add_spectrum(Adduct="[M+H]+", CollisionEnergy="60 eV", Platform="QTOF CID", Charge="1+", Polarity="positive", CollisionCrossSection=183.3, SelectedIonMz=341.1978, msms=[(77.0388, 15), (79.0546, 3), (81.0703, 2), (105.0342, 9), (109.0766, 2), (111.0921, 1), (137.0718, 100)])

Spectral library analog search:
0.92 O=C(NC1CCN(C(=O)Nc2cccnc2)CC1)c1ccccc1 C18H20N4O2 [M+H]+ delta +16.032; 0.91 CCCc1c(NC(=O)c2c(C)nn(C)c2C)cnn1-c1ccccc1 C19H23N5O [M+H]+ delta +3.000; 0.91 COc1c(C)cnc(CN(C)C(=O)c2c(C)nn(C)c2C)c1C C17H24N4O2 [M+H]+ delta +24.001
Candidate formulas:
C19H24N4O2 (+1.8 ppm), C9H22F2N10O2 (+2.9 ppm), C17H29N2O3P (-3.1 ppm), C12H29FN6S2 (+7.7 ppm), C17H23F3N4 (+8.9 ppm); 37 CHNOPSFCl formulas within 10 ppm
Chemical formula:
C19H24N4O2
Key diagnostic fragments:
105.0342 = benzoyl; 77.0388 = phenyl
Rings/DBs:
10
Does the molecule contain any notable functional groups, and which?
amide, benzene ring, piperidine, pyrazole
Enter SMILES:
O=C(c1ccccc1)N1CCC(NC(=O)c2c(C)nn(C)c2C)CC1
